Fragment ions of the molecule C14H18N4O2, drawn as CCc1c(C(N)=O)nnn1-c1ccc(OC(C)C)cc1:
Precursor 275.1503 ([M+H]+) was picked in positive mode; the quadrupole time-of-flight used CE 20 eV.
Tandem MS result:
{160.0757, 51},
{162.0914, 30},
{188.0713, 1000},
{190.1234, 85},
{258.1240, 86} <C14H16N3O2+>,
{275.1502, 28} <C14H19N4O2+>
